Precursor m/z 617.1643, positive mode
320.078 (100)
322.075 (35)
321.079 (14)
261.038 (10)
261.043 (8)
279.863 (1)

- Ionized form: [2M+Na]+
- Molecular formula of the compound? C13H16ClN3O3
- Which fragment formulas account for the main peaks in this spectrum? 261.043 C13H10ClN2O2+
- Please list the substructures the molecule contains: amide, alcohol, pyridine, piperidine, aryl chloride
- Molecular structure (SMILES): c1(C(=O)N2CCCC(O)(CC(N)=O)C2)ccc(Cl)cn1
- Instrument: Bruker timsTOF Pro 2
- CE: 60 eV
- Collision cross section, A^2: 230.2
